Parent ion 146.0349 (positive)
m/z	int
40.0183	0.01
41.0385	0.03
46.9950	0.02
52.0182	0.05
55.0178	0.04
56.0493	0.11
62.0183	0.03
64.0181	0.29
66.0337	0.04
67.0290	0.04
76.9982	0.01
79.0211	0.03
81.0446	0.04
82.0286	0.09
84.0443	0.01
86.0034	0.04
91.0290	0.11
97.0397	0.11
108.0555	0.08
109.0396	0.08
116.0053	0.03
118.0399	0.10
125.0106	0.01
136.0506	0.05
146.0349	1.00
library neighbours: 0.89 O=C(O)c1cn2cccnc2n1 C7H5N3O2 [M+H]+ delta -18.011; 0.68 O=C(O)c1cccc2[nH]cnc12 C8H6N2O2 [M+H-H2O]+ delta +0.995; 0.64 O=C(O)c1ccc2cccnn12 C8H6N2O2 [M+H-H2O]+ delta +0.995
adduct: [M+H-H2O]+
formula: C7H5N3O2
fragments: 118.0399 C6H4N3+
smiles: O=C(O)c1cnn2cccnc12
instrument: Orbitrap ID-X
collision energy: merged NCE 20/45/60
